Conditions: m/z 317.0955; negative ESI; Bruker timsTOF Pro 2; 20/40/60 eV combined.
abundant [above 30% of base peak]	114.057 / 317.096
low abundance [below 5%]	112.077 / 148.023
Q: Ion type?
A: [M-H]-
Q: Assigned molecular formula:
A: C16H18N2O3S
Q: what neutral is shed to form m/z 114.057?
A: C11H9NOS
Q: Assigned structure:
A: O=C(O)C1CCCN1C(=O)CCCc1nc2ccccc2s1
Q: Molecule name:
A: (2R)-1-[4-(1,3-benzothiazol-2-yl)butanoyl]pyrrolidine-2-carboxylic acid
